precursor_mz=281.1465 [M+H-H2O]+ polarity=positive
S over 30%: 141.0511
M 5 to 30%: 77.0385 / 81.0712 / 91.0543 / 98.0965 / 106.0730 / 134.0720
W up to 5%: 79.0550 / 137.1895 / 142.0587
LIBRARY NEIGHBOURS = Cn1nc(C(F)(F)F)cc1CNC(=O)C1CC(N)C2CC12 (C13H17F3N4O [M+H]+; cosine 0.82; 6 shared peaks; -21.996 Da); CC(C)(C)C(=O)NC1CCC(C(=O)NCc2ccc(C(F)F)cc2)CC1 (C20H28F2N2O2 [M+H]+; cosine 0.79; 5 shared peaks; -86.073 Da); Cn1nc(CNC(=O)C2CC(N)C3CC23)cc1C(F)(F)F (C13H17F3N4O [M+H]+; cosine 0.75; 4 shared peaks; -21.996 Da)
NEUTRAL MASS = 298.1493
FORMULA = C15H20F2N2O2
FRAGMENTS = 141.0511 C8H7F2+; 91.0543 C7H7+; 81.0712 C6H9+
DIAGNOSTIC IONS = 91.0543 = benzyl/tropylium; 77.0385 = phenyl
RDBE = 6
SMILES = O=C(NCc1ccc(C(F)F)cc1)NCC1CCC(O)C1
INSTRUMENT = Bruker timsTOF Pro 2
COLLISION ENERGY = 40 eV
CCS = 164.1
